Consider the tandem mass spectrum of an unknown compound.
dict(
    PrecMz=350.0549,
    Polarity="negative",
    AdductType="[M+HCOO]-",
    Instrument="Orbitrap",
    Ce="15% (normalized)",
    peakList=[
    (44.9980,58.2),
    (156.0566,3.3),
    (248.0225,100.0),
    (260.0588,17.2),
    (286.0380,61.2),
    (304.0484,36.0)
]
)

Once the [M+HCOO]- adduct is accounted for, M = 350.0549 - 44.9982 = 305.0567 Da.
Of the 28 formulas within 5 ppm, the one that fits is C14H12ClN3O3 (-0.1 ppm, RDBE 10).
Taking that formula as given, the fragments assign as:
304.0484 C14H11ClN3O3-, loss of formic acid from the adduct (CH2O2)
286.0380 C14H9ClN3O2-, loss of CH4O3
260.0588 C13H11ClN3O-, loss of C2H2O4
248.0225 C11H7ClN3O2-, loss of C4H6O3
Fragment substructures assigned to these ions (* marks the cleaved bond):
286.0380 *C1CCN2C(=O)N(c3ccc(C#N)c(Cl)c3C)C(=O)C12
248.0225 *C1C(=O)N(c2ccc(C#N)c(Cl)c2C)C(=O)N1*
This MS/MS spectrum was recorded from Cc1c(N2C(=O)C3C(O)CCN3C2=O)ccc(C#N)c1Cl, which has the formula C14H12ClN3O3.
Q: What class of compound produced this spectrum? Imidazolidines
